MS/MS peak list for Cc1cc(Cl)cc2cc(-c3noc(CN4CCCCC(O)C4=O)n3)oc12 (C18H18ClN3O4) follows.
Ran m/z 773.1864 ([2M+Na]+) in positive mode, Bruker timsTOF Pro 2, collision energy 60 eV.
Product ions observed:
m/z,Relative (%)
114.0916,11
142.0870,23
148.0739,4
170.0808,10
192.0635,100
398.0877,82
